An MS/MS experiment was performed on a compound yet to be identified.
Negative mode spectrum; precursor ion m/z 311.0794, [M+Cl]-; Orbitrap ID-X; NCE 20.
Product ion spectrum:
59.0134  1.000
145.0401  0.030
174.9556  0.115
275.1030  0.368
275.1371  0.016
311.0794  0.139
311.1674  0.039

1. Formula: C14H16N2O4
2. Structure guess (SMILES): CC(=O)N(O)C1c2cc(C#N)ccc2OC(C)(C)C1O
